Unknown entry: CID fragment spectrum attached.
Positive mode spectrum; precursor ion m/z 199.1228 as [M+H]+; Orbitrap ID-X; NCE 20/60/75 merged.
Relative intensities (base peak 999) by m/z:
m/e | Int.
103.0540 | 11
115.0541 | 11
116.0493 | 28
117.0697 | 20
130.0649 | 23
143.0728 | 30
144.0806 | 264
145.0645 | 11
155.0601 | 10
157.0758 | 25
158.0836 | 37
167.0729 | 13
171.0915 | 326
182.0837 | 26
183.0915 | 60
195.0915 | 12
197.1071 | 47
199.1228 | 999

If [M+H]+ is correct, the neutral compound is 199.1228 - 1.0073 = 198.1155 Da.
Only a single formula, C13H14N2, lies within 5 ppm of the measured mass (-0.9 ppm, RDBE 8).
Product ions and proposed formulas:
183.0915 C12H11N2+, loss of CH4
171.0915 C11H11N2+, loss of ethylene (C2H4)
158.0836 C10H10N2+, loss of C3H5
143.0728 C10H9N+, loss of C3H6N
Identification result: Tacrine (C13H14N2) with SMILES Nc1c2c(nc3ccccc13)CCCC2.
